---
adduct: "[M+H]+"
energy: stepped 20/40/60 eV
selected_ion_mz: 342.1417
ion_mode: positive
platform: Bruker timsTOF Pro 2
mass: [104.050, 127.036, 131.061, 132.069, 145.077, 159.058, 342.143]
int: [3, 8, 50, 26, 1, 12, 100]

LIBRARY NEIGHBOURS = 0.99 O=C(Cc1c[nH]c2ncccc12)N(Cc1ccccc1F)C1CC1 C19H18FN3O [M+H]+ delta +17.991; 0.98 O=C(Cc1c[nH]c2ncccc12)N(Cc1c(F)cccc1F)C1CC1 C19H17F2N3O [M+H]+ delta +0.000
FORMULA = C19H17F2N3O
PRECURSOR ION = C19H18F2N3O+
FRAGMENTS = 132.069 C8H8N2+; 131.061 C8H7N2+; 127.036 C7H5F2+
SMILES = c1cc(CN(C(=O)Cc2c[nH]c3ncccc23)C2CC2)c(F)cc1F
